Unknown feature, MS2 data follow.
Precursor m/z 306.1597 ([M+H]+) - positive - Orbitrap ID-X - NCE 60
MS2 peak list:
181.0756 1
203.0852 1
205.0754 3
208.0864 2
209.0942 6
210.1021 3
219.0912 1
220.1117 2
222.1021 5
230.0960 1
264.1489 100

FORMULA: C19H19N3O
SMILES: C1CCCc2c(nc(NC(C)=O)c(C#N)c2-c2ccccc2)C1
